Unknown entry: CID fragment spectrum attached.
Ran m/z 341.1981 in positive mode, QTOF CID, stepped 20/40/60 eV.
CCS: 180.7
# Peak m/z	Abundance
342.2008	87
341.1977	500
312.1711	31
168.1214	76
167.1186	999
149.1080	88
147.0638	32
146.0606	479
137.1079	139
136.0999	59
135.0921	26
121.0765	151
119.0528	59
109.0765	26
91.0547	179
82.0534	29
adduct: [M+H]+
formula: C19H24N4O2
smiles: C(#N)c1cc(CNCC2CCOC2c2nccn2CC)ccc1OC
name: 5-[({[(2R,3S)-2-(1-ethyl-1H-imidazol-2-yl)oxolan-3-yl]methyl}amino)methyl]-2-methoxybenzonitrile
